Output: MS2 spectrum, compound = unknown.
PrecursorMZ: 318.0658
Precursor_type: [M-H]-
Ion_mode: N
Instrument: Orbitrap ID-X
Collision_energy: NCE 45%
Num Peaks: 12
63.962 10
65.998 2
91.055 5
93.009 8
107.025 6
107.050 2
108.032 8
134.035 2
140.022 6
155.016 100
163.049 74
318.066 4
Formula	C13H13N5O3S
Smiles	Cc1ccc(S(=O)(=O)Nc2nc3nc(C)cc(=O)n3[nH]2)cc1
